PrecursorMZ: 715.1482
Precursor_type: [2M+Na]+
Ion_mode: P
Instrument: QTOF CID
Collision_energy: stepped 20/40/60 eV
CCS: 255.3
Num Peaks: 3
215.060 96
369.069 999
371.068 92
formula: C17H15FN2O3S
